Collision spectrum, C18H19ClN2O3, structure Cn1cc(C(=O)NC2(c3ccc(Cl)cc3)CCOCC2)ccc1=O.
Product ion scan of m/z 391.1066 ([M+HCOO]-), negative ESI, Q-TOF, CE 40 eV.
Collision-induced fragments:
# minor (≤ 5 %)
287.0608 [C15H12ClN2O2-], 192.0216 [C10H7ClNO-], 178.0054 [C9H5ClNO-]
# moderate (5–30 %)
236.0481 [C12H11ClNO2-], 108.0454 [C6H6NO-], 203.0815 [C11H11N2O2-], 151.0514 [C7H7N2O2-]
# major (> 30 %)
345.1008 [C18H18ClN2O3-]
CCS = 261.1
